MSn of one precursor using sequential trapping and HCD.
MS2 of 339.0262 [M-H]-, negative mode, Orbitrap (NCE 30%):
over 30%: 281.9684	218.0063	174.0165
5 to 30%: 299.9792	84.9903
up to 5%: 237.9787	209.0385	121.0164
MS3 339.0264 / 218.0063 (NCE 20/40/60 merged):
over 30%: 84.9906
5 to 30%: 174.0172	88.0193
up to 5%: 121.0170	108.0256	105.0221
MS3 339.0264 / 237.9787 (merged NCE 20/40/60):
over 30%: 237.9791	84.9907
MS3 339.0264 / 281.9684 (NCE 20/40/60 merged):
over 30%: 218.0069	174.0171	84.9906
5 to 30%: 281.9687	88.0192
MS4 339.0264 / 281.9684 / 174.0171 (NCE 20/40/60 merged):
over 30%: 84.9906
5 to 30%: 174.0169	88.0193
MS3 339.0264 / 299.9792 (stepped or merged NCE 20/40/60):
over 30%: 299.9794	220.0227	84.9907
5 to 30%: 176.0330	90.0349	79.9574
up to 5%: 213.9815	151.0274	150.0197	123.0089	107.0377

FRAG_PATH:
C11H10F3N2O5S-, minus C4H7NO2 gives C7H3F3NO3S-
C11H10F3N2O5S-, minus C3H7N gives C8H3F3NO5S-, minus CO4S gives C7H3F3NO-
C11H10F3N2O5S-, minus FH6N gives C11H4F2NO5S-
Q: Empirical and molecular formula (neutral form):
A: C11H11F3N2O5S
Q: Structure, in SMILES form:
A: O=C(O)c1ccc(OC(F)(F)F)c(NS(=O)(=O)N2CCC2)c1
